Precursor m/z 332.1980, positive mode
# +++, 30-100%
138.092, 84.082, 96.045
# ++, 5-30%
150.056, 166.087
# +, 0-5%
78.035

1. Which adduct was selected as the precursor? [M+H]+
2. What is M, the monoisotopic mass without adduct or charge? 331.1896
3. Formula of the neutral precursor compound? C18H25N3O3
4. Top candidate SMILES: O=C(CCn1ccccc1=O)NC1(C(=O)NCC2CC2)CCCC1
5. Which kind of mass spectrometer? Bruker timsTOF Pro 2
6. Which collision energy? 40 eV
7. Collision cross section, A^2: 179.8
